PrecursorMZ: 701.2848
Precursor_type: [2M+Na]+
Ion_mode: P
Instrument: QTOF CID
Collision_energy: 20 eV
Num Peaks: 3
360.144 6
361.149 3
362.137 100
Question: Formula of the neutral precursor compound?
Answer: C20H21NO4
